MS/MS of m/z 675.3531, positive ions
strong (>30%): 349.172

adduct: [2M+Na]+
neutral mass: 326.1817
formula: C14H25F3N2O3
precursor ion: C28H50F6N4NaO6+
instrument: Bruker timsTOF Pro 2
collision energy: 60 eV
ccs: 252.1
